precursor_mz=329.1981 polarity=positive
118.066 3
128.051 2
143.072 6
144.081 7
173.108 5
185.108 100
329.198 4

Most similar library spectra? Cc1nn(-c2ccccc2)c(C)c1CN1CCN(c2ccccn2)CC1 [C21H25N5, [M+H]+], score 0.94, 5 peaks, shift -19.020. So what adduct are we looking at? [M+H]+. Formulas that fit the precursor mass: C13H27F3N4S (-0.1 ppm), C10H26ClFN8O (+1.9 ppm), C18H24N4O2 (+2.7 ppm), C17H28O6 (+6.8 ppm), C11H29N4O5P (+10.0 ppm); 29 CHNOPSFCl formulas within 10 ppm. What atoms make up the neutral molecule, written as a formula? C18H24N4O2. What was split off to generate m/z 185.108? C6H12N2O2. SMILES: Cc1nn(-c2ccccc2)c(C)c1CNC(=O)C1NCCOC1C. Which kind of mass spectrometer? Bruker timsTOF Pro 2. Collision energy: 20/40/60 eV combined. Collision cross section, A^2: 183.0.
